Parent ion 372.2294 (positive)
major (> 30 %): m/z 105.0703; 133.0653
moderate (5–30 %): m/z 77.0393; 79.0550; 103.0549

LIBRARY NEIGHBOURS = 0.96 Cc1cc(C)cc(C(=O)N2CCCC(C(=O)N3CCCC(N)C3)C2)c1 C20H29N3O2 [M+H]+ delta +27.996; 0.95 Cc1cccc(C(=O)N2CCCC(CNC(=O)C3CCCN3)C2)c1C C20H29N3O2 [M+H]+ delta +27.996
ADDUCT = [M+H]+
FORMULA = C21H29N3O3
RDBE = 9
GROUPS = amide, benzene ring, piperidine
SMILES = CC(=O)NCC(=O)N1CCCC2CN(C(=O)c3cccc(C)c3C)CCC21
INSTRUMENT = Bruker timsTOF Pro 2
COLLISION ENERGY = 60 eV
